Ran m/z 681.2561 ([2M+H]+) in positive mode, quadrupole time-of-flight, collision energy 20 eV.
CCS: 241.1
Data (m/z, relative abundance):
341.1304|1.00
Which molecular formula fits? C16H18F2N2O4
Annotate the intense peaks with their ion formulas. 341.1304 C16H19F2N2O4+
